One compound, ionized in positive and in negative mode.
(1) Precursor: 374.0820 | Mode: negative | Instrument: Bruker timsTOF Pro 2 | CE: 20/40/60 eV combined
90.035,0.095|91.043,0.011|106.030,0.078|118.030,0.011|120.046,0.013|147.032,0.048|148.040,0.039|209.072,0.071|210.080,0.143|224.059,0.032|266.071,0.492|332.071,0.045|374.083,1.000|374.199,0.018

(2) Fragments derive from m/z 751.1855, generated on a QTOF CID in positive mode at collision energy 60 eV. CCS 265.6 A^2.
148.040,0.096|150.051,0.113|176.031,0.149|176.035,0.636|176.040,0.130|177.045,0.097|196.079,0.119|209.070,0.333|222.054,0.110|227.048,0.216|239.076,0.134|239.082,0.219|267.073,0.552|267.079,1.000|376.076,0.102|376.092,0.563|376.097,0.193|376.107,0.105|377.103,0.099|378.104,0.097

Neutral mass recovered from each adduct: 375.0893 from 374.0820 as [M-H]-; 375.0891 from 751.1855 as [2M+H]+.
{"formula": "C17H17N3O5S", "fragments": "from the [M-H]- precursor, 332.071 C15H14N3O4S-; 266.071 C15H10N2O3-; 209.072 C13H9N2O-; 106.030 C6H4NO-; 90.035 C6H4N-", "smiles": "CN(C)S(=O)(=O)c1cccc(NC(=O)c2ccc3c(c2)OCC(=O)N3)c1"}
